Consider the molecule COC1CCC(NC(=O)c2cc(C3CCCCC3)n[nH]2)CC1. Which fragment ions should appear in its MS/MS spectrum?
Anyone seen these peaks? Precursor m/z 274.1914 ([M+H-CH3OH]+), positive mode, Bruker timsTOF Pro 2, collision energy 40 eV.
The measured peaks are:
79.0543 (3, C6H7+), 81.0708 (5, C6H9+), 145.0650 (5), 177.1031 (100, C10H13N2O+)
CCS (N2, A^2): 172.1
